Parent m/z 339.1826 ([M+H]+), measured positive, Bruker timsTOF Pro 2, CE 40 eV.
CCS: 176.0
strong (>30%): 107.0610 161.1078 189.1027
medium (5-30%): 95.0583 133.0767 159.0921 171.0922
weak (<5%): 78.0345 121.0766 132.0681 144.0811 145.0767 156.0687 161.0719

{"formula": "C19H22N4O2", "smiles": "CC(=O)Nc1cccc(NC(=O)C2CCN(c3ccccn3)CC2)c1"}
